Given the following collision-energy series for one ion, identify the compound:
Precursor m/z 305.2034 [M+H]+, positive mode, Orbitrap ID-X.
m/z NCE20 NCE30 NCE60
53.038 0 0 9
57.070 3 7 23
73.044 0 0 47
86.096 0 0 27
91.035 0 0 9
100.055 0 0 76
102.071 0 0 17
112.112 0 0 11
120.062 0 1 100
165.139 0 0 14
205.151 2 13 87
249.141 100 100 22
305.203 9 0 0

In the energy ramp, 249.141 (C11H19F2N2O2+) starts as the base peak and 120.062 (C5H8F2N+) ends as it.
FRAGMENTS	249.141 C11H19F2N2O2+; 205.151 C10H19F2N2+; 165.139 C10H17N2+; 120.062 C5H8F2N+; 112.112 C7H14N+; 102.071 C5H9FN+; 100.055 C5H7FN+; 86.096 C5H12N+
FORMULA	C15H26F2N2O2
SMILES	CC(C)(C)OC(=O)N1CCC(N2CCCCC2)C(F)(F)C1
